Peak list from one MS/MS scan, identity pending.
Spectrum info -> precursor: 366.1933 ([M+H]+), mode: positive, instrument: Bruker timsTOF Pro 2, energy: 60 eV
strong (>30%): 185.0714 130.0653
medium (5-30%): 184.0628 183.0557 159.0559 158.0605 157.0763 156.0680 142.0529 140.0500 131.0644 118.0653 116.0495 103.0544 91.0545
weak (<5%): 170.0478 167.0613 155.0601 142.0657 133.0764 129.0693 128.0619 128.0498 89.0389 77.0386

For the [M+H]+ case the neutral comes to 366.1933 - 1.0073 = 365.1860 Da.
Q: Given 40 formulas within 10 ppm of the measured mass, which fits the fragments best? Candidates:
C17H24FN5O3 -0.8 ppm, 96%
C20H23N5O2 +2.3 ppm, 97%
C17H27N5O2S -6.9 ppm, 96%
The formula C20H23N5O2 best accounts for the observed fragments, at +2.3 ppm and RDBE 12.
Can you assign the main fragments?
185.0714 C11H9N2O+, loss of C9H15N3O
157.0763 C10H9N2+, loss of C10H15N3O2
156.0680 C10H8N2+, loss of C10H16N3O2
142.0529 C9H6N2+, loss of C11H18N3O2
91.0545 C7H7+, loss of C13H17N5O2
Record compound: 1-[(5-methyl-1,2-oxazol-3-yl)methyl]-4-[1-(2-methylphenyl)-1H-pyrazole-4-carbonyl]piperazine [C20H23N5O2] Cc1cc(CN2CCN(C(=O)c3cnn(-c4ccccc4C)c3)CC2)no1
